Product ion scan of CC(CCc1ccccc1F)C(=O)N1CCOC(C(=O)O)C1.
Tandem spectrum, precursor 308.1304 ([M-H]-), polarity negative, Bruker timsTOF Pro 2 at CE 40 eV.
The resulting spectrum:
strong (>30%): 130.0505 [C5H8NO3-]
medium (5-30%): 109.0453 [C7H6F-] 114.0560 [C5H8NO2-] 116.0709 [C5H10NO2-] 195.0815
weak (<5%): 174.0931 238.1242 250.0874
Ion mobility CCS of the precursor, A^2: 171.1
